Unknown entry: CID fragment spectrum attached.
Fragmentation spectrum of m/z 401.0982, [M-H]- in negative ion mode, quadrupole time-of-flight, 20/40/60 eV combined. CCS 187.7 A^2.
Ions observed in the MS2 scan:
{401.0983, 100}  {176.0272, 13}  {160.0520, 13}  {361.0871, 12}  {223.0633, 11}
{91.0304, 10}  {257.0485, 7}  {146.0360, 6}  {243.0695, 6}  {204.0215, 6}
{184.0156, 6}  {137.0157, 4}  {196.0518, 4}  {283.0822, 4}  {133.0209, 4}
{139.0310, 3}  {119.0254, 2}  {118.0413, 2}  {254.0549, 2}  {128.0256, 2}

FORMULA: C18H13F3N6O2
RDBE: 14
GROUPS: amide; nitrile; pyridine; pyrrolidine; trifluoromethyl
SMILES: N#Cc1ccc(C(=O)N2CCC(c3nc(-c4cccnc4)no3)(C(F)(F)F)C2)[nH]1
